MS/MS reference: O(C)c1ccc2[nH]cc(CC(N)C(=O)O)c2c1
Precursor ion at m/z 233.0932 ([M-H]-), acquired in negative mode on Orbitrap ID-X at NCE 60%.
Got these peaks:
72.0084 4;
74.0241 23;
131.0368 100;
144.0447 8;
146.0602 6;
157.0523 15;
158.0603 7;
173.0713 4
